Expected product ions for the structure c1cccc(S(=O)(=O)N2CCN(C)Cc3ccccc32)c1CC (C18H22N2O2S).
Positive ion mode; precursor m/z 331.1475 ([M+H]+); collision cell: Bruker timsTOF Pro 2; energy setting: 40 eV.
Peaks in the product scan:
intermediate, 5 to 30%: 161.108, 147.093, 134.085, 133.077, 132.081
dominant, over 30%: 130.066, 118.066, 117.058
